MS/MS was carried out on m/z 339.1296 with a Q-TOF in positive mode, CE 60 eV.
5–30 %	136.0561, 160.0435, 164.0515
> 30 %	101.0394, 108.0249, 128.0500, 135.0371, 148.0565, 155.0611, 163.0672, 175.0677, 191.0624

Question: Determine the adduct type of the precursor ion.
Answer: [M+H]+
Question: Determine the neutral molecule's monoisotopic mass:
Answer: 338.1213
Question: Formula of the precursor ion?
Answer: C15H20FN4O2S+
Question: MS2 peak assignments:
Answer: 175.0677 C10H8FN2+, 163.0672 C9H8FN2+
Question: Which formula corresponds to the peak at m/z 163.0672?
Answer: C9H8FN2+
Question: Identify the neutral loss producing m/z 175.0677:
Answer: C5H12N2O2S
Question: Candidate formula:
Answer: C15H19FN4O2S
Question: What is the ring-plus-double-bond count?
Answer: 8
Question: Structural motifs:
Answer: primary amine; sulfonamide; benzene ring; pyrrolidine; pyrazole; aryl fluoride
Question: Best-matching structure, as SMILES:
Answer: Cc1cnn(-c2ccc(S(=O)(=O)N3CCCC3CN)cc2F)c1
